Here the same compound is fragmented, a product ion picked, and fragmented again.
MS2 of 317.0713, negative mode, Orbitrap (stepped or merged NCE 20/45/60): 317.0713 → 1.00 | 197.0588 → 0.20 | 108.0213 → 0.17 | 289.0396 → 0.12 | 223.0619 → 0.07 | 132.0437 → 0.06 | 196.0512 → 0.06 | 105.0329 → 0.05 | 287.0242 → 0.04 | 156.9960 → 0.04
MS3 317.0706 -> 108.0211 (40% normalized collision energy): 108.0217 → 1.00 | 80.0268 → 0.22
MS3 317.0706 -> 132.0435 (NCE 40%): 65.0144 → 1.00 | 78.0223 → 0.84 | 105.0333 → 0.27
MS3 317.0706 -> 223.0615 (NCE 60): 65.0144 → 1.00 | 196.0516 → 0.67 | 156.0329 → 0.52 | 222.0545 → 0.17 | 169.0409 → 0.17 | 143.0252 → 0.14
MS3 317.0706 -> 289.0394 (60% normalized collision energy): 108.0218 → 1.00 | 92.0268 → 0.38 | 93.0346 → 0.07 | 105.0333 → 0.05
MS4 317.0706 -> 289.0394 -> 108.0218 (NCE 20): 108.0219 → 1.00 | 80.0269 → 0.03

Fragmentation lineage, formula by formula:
C14H13N4O3S- -(C8H9O3S)-> C6H4N4-
C14H13N4O3S- -(C2H4)-> C12H9N4O3S-
- What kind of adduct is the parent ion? [M-H]-
- Molecular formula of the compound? C14H14N4O3S
- What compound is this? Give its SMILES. CCOc1ccccc1S(=O)(=O)Nc1cnc2ccnn2c1
